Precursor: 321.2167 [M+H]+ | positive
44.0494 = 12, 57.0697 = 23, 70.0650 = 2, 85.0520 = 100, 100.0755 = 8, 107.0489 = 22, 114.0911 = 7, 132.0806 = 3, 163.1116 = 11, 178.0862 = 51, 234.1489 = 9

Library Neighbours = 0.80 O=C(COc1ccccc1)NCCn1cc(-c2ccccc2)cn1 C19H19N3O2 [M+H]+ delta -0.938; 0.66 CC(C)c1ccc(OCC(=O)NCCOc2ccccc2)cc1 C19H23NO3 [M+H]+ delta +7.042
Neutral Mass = 320.2100
Formula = C18H28N2O3
Precursor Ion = C18H29N2O3+
Fragments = 234.1489 C14H20NO2+; 178.0862 C10H12NO2+; 163.1116 C11H15O+; 107.0489 C7H7O+; 100.0755 C5H10NO+; 85.0520 C4H7NO+; 57.0697 C4H9+; 44.0494 C2H6N+
Smiles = CC(C)(C)c1ccc(OCC(=O)NCCN2CCOCC2)cc1
Instrument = Orbitrap ID-X
Collision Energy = NCE 60
